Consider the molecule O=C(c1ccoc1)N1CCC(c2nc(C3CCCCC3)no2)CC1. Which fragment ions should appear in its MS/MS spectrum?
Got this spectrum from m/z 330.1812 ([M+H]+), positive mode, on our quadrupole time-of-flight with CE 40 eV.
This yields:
95.013 100
125.108 7
178.087 5
CCS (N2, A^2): 183.0
